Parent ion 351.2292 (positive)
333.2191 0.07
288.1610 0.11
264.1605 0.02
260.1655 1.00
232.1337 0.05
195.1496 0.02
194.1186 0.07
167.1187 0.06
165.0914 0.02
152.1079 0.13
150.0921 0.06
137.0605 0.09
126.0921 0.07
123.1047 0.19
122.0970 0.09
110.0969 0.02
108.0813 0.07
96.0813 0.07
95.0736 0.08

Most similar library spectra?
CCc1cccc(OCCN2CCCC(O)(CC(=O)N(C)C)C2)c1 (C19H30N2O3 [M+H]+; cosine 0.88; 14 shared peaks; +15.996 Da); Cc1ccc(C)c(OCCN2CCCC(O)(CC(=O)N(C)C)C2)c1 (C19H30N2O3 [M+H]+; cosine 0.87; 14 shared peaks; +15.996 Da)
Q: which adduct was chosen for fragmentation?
[M+H]+
Molecular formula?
C19H30N2O4
Annotated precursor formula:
C19H31N2O4+
Major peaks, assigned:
288.1610 C17H22NO3+, 260.1655 C16H22NO2+, 152.1079 C9H14NO+, 137.0605 C8H9O2+, 123.1047 C8H13N+
Rings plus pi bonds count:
6
Title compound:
2-{1-[2-(2-ethoxyphenoxy)ethyl]-3-hydroxypiperidin-3-yl}-N,N-dimethylacetamide
Give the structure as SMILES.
CCOc1ccccc1OCCN1CCCC(O)(CC(=O)N(C)C)C1
Instrument:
Bruker timsTOF Pro 2
CE:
40 eV
